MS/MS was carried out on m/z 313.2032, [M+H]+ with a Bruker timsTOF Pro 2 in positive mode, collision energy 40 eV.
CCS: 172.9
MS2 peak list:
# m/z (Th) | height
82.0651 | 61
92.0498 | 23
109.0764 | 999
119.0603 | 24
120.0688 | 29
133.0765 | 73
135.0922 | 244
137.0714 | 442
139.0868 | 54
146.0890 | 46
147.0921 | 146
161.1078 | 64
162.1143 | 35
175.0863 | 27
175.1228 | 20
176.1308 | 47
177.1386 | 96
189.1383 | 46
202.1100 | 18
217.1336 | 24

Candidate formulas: C18H24N4O (+2.9 ppm), C14H29FO6 (+3.5 ppm), C18H32S2 (+4.4 ppm), C17H28O5 (+7.2 ppm), C15H30F2O2S (+7.9 ppm); 19 CHNOPSFCl formulas within 10 ppm
Formula: C18H24N4O
Top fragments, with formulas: 177.1386 C11H17N2+, 147.0921 C9H11N2+, 137.0714 C7H9N2O+, 135.0922 C8H11N2+, 109.0764 C6H9N2+
Q: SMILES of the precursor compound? Cc1cc(C)n(CC(=O)N2c3ccccc3N(C)CCC2C)n1
